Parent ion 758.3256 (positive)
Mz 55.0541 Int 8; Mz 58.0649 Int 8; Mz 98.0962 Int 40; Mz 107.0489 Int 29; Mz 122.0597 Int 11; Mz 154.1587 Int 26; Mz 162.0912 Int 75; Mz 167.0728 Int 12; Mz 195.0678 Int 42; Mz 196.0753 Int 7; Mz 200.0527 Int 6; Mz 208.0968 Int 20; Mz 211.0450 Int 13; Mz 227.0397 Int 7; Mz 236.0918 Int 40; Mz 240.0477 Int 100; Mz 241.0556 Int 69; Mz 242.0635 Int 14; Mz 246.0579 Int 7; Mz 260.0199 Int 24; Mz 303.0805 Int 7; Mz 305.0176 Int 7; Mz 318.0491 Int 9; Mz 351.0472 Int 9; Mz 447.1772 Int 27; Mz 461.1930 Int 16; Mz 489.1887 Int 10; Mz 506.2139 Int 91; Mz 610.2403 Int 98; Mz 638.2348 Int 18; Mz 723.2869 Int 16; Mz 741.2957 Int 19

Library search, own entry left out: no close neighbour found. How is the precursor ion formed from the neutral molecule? [M+NH4]+. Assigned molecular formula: C37H48N4O8S2. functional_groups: carboxylic acid; amide; phenol; aniline nitrogen; sulfonamide; thioether; benzene ring. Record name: Odevixibat. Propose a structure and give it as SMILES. CCCCC1(CCCC)CN(c2ccccc2)c2cc(SC)c(OCC(=O)NC(C(=O)NC(CC)C(=O)O)c3ccc(O)cc3)cc2S(=O)(=O)N1. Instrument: Orbitrap ID-X. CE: merged NCE 15/20/60.
